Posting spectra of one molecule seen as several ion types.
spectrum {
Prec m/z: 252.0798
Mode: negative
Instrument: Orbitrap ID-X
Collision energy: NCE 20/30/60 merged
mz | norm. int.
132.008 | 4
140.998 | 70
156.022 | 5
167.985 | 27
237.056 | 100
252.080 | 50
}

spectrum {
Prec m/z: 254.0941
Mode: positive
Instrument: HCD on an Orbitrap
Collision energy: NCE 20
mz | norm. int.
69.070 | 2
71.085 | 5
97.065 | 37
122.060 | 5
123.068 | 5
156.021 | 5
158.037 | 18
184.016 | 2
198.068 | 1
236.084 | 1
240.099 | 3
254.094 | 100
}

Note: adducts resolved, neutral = 253.0871 from 252.0798 as [M-H]-; 253.0868 from 254.0941 as [M+H]+.
Q: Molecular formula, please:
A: C13H16ClNO2
Q: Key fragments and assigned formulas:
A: from the [M-H]- precursor, 237.056 C12H12ClNO2-; 167.985 C7H3ClNO2-; 156.022 C7H7ClNO-
Q: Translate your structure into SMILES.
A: O(C)c1ccc(NC(=O)C2CC2(C)C)cc1Cl
